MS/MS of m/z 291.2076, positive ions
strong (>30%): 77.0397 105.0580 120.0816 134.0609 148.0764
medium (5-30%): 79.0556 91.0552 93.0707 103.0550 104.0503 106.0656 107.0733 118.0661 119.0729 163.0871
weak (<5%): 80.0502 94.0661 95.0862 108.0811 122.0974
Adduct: [M+H]+
Neutral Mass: 290.1994
Formula: C17H26N2O2
Fragments: 148.0764 C9H10NO+; 134.0609 C8H8NO+; 105.0580 C7H7N+
Diagnostic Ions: 77.0397 = phenyl
Smiles: CN(C)c1ccc(C(=O)NCC(C)(O)C2CCCC2)cc1
Instrument: Bruker timsTOF Pro 2
Collision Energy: 60 eV
Ccs: 174.4
